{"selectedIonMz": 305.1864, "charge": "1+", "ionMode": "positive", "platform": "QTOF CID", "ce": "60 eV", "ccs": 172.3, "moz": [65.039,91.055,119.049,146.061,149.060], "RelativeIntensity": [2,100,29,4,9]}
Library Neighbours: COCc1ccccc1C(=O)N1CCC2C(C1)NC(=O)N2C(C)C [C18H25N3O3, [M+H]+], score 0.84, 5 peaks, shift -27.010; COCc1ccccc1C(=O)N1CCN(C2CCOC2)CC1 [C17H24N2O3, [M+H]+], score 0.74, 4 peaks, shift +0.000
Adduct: [M+H]+
Neutral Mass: 304.1787
Formula: C17H24N2O3
Diagnostic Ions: 91.055 = benzyl/tropylium
Groups: amide; methoxy; tertiary amine; benzene ring; morpholine
Name: N-[(4-cyclopropylmorpholin-2-yl)methyl]-2-(methoxymethyl)benzamide
Smiles: COCc1ccccc1C(=O)NCC1CN(C2CC2)CCO1
